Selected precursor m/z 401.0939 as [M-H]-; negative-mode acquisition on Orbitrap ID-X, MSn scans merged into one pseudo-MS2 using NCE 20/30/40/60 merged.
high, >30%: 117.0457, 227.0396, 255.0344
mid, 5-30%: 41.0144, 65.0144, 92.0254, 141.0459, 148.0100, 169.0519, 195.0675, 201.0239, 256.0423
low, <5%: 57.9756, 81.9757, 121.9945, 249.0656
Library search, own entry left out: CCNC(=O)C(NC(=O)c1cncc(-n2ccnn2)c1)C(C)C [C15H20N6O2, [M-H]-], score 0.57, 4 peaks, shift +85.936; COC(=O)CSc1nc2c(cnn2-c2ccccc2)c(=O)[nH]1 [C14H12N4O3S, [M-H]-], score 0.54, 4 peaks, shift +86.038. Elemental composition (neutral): C19H14N8OS. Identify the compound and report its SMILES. O=c1cc(CSc2nnnn2-c2ccccc2)nc2nc(-c3ccccc3)[nH]n12.
